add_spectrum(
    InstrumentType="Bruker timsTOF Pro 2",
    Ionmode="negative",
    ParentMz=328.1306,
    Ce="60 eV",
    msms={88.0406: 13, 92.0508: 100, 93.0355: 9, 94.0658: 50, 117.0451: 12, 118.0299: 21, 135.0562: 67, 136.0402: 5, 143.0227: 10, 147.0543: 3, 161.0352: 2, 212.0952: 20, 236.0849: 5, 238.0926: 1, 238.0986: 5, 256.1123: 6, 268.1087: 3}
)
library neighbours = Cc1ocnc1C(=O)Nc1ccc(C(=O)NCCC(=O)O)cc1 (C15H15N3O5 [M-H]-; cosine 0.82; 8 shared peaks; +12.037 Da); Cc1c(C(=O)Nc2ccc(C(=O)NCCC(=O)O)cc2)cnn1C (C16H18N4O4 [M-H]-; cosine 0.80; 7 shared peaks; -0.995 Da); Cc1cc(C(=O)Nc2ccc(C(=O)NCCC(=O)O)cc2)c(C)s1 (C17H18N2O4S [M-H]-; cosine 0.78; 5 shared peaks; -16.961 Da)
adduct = [M-H]-
candidate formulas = C17H19N3O4 (+1.0 ppm), C12H19F4N3O3 (+4.9 ppm), C8H18F3N9S (+6.3 ppm), C15H16FN7O (-6.6 ppm), C15H18F3N3O2 (+8.4 ppm); 47 CHNOPSFCl formulas within 10 ppm
formula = C17H19N3O4
precursor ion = C17H18N3O4-
groups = carboxylic acid; amide; benzene ring
smiles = Cc1ccc(C(=O)Nc2ccc(C(=O)NCCC(=O)O)cc2)n1C
